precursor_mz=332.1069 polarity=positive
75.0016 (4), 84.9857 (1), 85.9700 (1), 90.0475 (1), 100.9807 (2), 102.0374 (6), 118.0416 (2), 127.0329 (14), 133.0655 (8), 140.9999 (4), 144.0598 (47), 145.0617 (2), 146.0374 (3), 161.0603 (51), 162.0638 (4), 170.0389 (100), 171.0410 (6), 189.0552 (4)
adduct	[M+H]+
candidate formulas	C16H17N3O3S (+1.7 ppm), C15H19ClFNO4 (+2.9 ppm), C13H15F6NO2 (-3.2 ppm); 67 CHNOPSFCl formulas within 10 ppm
formula	C16H17N3O3S
precursor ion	C16H18N3O3S+
smiles	CCCc1nnc(NC(=O)Cc2coc3ccc(OC)cc23)s1
instrument	Bruker timsTOF Pro 2
collision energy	40 eV
ccs	180.4
